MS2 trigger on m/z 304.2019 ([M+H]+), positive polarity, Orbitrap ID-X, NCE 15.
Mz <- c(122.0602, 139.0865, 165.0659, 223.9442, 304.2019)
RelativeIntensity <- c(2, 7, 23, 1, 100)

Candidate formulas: C17H25N3O2 (-0.2 ppm), C10H25N9S (-2.4 ppm), C12H26ClN7 (+2.6 ppm), C14H26FN3O3 (-3.9 ppm); 6 CHNOPSFCl formulas within 5 ppm. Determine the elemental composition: C17H25N3O2. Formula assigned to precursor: C17H26N3O2+. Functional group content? methoxy; urea; pyridine. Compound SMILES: COc1ccncc1CNC(=O)NC1CC1C1CCCCC1.
